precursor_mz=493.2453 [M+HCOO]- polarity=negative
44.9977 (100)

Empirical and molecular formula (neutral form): C26H32N4O3
Suggested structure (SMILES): NC(=O)CN1CCCN(C(=O)C2CCC(=O)N(Cc3ccccc3)C2c2ccccc2)CC1
Instrument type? Orbitrap ID-X
CE: NCE 60%
